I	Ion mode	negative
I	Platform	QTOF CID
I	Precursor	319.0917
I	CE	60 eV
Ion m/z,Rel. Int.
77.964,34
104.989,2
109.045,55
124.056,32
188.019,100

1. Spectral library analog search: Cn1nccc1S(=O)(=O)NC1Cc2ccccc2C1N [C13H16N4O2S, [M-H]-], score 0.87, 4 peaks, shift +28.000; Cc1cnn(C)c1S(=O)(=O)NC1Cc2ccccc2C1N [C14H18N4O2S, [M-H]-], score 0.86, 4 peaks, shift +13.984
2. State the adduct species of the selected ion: [M-H]-
3. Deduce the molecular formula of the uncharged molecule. C16H17FN2O2S
4. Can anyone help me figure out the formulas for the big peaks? 188.019 C7H7FNO2S-, 109.045 C7H6F-, 77.964 NO2S-
5. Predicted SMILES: Cc1cc(S(=O)(=O)NC2CCc3ncccc3C2)ccc1F
